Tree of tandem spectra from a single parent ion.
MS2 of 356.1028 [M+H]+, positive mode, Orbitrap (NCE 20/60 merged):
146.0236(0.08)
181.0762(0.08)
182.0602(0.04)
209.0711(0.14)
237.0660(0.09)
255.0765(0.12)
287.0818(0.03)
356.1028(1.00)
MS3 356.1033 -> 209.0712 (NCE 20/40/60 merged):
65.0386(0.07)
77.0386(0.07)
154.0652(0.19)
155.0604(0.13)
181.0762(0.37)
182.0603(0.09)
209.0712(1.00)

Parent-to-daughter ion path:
C21H14N3O3+ -(C8H5NO2)-> C13H9N2O+
Molecular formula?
C21H13N3O3
Q: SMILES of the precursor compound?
O=C1Nc2ccccc2-c2nc3ccccc3c(=O)n2-c2c(O)cccc21
Which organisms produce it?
Malbranchea circinata
